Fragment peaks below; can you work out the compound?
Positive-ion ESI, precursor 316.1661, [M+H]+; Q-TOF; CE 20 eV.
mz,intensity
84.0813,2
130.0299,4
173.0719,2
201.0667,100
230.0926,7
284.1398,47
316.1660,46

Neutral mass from [M+H]+: 316.1661 - 1.0073 = 315.1588 Da.
Considering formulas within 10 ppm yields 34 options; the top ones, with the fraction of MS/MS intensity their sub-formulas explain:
C10H27ClN5O2P -0.8 ppm, 100%
C17H21N3O3 +1.7 ppm, 100%
C10H18FN9O2 +6.6 ppm, 100%
Tie-break: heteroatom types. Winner C17H21N3O3 (+1.7 ppm, RDBE 9); runner-up C10H18FN9O2 needs more element kinds.
Key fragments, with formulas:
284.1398 C16H18N3O2+, loss of methanol (CH4O)
230.0926 C12H12N3O2+, loss of C5H10O
201.0667 C11H9N2O2+, loss of C6H13NO
130.0299 C8H4NO+, loss of C9H18N2O2
Confirmed: CCn1nc(C(=O)N2CCC(OC)CC2)c2ccccc2c1=O (C17H21N3O3).
